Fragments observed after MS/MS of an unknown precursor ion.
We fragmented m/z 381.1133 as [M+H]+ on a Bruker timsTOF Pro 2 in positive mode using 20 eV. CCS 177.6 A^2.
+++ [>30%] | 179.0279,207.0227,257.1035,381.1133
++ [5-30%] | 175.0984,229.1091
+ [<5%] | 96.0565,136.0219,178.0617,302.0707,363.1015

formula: C18H16N6O2S
name: N-{1-[(pyridin-4-yl)methyl]-1H-pyrazol-3-yl}-3-[3-(thiophen-3-yl)-1,2,4-oxadiazol-5-yl]propanamide
smiles: O=C(CCc1nc(-c2ccsc2)no1)Nc1ccn(Cc2ccncc2)n1
